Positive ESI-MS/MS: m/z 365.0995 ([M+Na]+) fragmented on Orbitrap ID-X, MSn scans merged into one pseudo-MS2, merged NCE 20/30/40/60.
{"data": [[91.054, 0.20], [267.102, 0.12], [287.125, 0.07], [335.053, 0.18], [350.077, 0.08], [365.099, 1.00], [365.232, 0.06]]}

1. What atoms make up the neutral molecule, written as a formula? C19H18O6
2. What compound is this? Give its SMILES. COc1ccc(-c2cc(=O)c3c(OC)c(OC)c(OC)cc3o2)cc1
3. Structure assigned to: Scutellarein tetramethyl ether
4. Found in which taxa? Orthosiphon grandiflorus, Orthosiphon aristatus, Citrus reticulata and 5 more
